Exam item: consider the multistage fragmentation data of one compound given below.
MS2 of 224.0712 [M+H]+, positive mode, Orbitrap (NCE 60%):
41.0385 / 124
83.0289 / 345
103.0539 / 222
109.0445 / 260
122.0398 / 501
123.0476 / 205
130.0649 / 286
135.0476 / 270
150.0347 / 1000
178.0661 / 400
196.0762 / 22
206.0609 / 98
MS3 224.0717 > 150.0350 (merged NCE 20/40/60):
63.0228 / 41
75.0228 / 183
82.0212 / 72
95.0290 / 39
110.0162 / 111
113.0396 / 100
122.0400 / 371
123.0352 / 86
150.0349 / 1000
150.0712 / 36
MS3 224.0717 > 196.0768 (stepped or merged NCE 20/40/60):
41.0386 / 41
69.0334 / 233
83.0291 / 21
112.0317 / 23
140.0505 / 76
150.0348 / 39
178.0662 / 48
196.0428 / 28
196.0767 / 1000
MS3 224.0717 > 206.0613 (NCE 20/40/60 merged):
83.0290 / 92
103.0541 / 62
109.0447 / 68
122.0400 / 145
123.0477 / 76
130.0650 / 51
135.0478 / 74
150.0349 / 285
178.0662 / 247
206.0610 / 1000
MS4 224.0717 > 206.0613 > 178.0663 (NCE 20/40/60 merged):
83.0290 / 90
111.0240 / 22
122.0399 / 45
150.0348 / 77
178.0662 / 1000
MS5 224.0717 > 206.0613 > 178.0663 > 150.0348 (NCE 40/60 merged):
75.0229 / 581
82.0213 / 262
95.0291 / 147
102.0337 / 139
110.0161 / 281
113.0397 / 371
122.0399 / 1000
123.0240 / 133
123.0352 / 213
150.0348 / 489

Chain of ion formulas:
C11H11FNO3+ -(C3H6O2)-> C8H5FNO+
C11H11FNO3+ -(CO)-> C10H11FNO2+
C11H11FNO3+ -(H2O)-> C11H9FNO2+ -(CO)-> C10H9FNO+ -(C2H4)-> C8H5FNO+
1. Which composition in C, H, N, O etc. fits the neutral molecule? C11H10FNO3
2. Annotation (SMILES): O=C(O)c1cc(N2CCCC2=O)ccc1F
